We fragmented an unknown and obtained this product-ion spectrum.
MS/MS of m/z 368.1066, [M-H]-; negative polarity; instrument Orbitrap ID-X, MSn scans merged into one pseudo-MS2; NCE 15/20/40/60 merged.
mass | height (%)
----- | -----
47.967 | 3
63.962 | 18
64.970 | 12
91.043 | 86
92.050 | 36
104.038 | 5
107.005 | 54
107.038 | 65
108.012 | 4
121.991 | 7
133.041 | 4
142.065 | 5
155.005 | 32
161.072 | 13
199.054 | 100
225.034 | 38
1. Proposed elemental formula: C19H19N3O3S
2. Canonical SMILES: c1cc(S(=O)(=O)NCC)ccc1NC(=O)Nc1cccc2ccccc12
